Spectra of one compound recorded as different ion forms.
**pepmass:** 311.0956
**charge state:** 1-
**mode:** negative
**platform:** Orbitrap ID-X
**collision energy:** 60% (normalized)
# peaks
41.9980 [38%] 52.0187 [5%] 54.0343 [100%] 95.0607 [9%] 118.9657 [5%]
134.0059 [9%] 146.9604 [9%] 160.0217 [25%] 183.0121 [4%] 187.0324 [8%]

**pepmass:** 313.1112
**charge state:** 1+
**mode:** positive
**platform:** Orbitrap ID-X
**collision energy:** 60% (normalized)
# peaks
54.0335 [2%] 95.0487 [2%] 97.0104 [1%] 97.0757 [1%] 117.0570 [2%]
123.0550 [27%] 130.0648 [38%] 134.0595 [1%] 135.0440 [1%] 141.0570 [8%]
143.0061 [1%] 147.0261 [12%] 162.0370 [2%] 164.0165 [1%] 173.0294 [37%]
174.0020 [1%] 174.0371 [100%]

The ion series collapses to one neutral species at 312.1029 from 311.0956 as [M-H]-; 312.1039 from 313.1112 as [M+H]+.
Chemical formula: C16H16N4OS
Major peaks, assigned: from the [M+H]+ precursor, 174.0371 C10H8NS+, 173.0294 C10H7NS+, 123.0550 C6H7N2O+
Canonical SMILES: Cc1cc(C(=O)NCc2cccnc2-c2ccsc2)n(C)n1
